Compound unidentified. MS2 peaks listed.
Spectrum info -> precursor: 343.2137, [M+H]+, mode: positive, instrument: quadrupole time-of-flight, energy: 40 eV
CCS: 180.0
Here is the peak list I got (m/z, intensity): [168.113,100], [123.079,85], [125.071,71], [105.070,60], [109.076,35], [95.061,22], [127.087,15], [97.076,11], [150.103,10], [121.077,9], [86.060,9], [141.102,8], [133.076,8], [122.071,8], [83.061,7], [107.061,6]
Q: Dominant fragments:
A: 168.113 C8H14N3O+, 125.071 C6H9N2O+, 109.076 C6H9N2+, 105.070 C8H9+, 95.061 C5H7N2+
Q: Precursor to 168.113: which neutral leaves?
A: C11H13NO
Q: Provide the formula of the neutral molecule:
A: C19H26N4O2
Q: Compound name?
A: 2-(1-methyl-1H-pyrazol-4-yl)-N-[2-(4-methylphenyl)propyl]morpholine-4-carboxamide
Q: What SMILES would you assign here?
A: Cc1ccc(C(C)CNC(=O)N2CCOC(c3cnn(C)c3)C2)cc1
